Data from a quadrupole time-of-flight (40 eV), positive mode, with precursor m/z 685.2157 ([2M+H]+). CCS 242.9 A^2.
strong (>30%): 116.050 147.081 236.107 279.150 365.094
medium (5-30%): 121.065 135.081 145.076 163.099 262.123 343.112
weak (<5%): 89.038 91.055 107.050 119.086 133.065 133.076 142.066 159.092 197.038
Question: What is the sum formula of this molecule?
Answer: C18H18N2O3S
Question: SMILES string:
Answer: CC1c2ccccc2OC1CNS(=O)(=O)Cc1cccc(C#N)c1
